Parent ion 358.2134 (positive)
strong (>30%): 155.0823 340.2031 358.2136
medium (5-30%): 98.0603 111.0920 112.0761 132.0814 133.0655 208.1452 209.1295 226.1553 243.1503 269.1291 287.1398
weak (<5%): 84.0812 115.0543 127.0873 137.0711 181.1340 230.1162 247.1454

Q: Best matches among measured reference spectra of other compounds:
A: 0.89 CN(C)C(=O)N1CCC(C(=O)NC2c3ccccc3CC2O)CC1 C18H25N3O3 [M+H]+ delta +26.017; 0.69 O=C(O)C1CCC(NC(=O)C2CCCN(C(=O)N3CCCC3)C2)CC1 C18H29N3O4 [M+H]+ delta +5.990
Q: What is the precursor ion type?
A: [M+H]+
Q: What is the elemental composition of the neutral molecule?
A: C20H27N3O3
Q: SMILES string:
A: O=C(NC1c2ccccc2CC1O)C1CCN(C(=O)N2CCCC2)CC1
Q: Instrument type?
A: Bruker timsTOF Pro 2
Q: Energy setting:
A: 20 eV
Q: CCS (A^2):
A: 188.7
